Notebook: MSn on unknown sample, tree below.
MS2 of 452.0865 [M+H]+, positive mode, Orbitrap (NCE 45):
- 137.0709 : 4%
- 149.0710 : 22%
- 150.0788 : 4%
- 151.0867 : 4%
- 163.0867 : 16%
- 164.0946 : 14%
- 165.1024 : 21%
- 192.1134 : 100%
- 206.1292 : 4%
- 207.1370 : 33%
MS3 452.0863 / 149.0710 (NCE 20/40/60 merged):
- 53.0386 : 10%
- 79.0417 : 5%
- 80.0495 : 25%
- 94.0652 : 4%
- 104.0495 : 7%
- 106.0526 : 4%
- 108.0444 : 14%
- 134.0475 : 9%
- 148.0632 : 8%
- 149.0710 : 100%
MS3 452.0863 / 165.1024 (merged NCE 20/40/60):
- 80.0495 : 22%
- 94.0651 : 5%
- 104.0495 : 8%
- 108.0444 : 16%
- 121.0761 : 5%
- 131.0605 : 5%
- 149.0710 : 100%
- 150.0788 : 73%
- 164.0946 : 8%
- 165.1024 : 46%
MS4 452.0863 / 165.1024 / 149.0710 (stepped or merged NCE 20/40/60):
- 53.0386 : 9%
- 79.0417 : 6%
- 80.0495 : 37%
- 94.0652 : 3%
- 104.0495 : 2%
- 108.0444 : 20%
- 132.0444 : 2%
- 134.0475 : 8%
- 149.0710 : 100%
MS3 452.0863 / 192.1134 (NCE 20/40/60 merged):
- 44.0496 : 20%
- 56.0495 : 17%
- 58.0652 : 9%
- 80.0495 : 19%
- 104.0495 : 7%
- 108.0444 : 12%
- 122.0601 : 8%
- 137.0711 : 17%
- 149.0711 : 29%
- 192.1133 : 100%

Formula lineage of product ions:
C20H23ClN3O3S2+, minus C12H14ClNO2S2 gives C8H9N2O+
C20H23ClN3O3S2+, minus C11H10ClNO2S2 gives C9H13N2O+, minus CH4 gives C8H9N2O+
C20H23ClN3O3S2+, minus C10H9ClO2S2 gives C10H14N3O+
1. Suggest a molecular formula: C20H22ClN3O3S2
2. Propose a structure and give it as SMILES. COc1ccc(NS(=O)(=O)c2sc3ccc(Cl)cc3c2C)cc1N1CCNCC1
